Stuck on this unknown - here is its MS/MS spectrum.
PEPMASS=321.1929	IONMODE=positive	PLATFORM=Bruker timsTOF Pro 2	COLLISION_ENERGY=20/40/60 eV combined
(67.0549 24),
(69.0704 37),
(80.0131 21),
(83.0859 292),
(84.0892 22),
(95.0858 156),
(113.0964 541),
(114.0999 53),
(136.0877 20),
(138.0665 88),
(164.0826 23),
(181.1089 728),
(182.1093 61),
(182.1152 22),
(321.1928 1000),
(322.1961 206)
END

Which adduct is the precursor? [M+H]+
Molecular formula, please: C16H24N4O3
Compound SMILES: CC(C)C1CCOC1C(=O)N1CCN(c2ccc(=O)[nH]n2)CC1
